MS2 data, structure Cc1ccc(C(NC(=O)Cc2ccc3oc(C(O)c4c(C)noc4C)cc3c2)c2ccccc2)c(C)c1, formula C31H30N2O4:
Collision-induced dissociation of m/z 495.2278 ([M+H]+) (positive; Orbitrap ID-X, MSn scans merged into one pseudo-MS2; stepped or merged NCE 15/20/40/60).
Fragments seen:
mass	195.1170	165.0699	180.0935	179.0857	164.0621	178.0779	115.0542	167.0857	139.0543	166.0778	153.0699	163.0544	152.0621	141.0699	91.0542	155.0855
I(rel)	100	80	50	16	14	14	6	5	5	5	4	3	3	3	3	3
